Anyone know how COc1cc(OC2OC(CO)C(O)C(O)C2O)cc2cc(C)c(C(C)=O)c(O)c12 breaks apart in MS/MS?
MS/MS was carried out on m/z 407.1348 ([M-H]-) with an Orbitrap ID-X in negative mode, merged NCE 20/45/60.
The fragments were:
| mass/charge | Relative intensity | label |
| :--- | :--- | :--- |
| 245.0817 | 1000 | C14H13O4- |
| 407.1344 | 669 | C20H23O9- |
| 244.0739 | 662 | C14H12O4- |
| 215.0707 | 507 | C13H11O3- |
| 229.0498 | 477 | C13H9O4- |
| 230.0581 | 435 | C13H10O4- |
| 201.0547 | 148 | C12H9O3- |
| 199.0390 | 145 | C12H7O3- |
